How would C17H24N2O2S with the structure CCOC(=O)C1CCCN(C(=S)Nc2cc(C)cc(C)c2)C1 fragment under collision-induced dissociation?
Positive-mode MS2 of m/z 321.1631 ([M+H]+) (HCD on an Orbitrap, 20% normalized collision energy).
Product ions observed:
BEGIN PEAKS
112.0757: 10
158.1177: 100
164.0531: 2
200.0743: 54
321.1637: 33
END PEAKS
